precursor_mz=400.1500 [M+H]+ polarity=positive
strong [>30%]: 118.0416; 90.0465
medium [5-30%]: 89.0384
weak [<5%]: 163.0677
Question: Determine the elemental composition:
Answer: C21H22FN3O2S
Question: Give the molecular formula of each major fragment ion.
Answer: 89.0384 C7H5+
Question: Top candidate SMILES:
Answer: CS(=O)Cc1cccc(C(=O)N2CCC(c3nc4c(F)cccc4[nH]3)CC2)c1
Question: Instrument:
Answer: Bruker timsTOF Pro 2
Question: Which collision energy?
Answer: 60 eV
Question: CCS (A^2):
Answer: 188.3
